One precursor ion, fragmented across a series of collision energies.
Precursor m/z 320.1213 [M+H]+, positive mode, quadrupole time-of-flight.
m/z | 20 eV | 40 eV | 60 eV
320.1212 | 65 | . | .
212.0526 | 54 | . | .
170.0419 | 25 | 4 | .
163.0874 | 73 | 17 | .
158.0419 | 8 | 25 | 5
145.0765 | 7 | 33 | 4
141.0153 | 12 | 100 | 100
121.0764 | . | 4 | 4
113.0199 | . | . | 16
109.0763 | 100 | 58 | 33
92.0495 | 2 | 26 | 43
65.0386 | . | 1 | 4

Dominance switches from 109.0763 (C6H9N2+) to 141.0153 (C7H3F2O+) across the collision energy range.
1. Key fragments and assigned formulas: 212.0526 C10H8F2NO2+, 170.0419 C8H6F2NO+, 158.0419 C7H6F2NO+, 145.0765 C9H9N2+, 141.0153 C7H3F2O+, 113.0199 C6H3F2+, 109.0763 C6H9N2+, 92.0495 C6H6N+
2. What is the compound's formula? C16H15F2N3O2
3. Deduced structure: Cc1ccc(NC(=O)CCNC(=O)c2c(F)cccc2F)nc1
